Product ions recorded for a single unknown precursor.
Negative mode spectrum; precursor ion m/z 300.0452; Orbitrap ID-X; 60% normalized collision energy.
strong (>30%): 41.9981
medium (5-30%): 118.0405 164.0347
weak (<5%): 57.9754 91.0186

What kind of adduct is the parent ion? [M-H]-. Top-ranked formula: C14H11N3O3S. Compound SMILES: O=C(NC(=S)Nc1cccnc1)c1ccc2c(c1)OCO2. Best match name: N-(pyridin-3-ylcarbamothioyl)-1,3-benzodioxole-5-carboxamide.
